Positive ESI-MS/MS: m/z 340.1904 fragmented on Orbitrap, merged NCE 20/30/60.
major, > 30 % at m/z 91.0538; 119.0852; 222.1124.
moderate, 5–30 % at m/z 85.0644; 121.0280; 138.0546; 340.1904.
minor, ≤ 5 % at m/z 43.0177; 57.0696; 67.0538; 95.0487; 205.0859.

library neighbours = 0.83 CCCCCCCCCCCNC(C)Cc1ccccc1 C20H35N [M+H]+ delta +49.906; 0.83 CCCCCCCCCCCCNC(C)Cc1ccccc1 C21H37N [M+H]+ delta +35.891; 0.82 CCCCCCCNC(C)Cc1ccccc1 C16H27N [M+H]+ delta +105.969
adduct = [M+H]+
neutral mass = 339.1834
formula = C21H25NO3
fragments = 222.1124 C12H16NO3+, 138.0546 C7H8NO2+, 121.0280 C7H5O2+, 119.0852 C9H11+, 91.0538 C7H7+
diagnostic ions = 91.0538 = benzyl/tropylium, 57.0696 = butyl cation
smiles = CCC(NC(=O)c1ccc(OCC2CCCO2)cc1)c1ccccc1
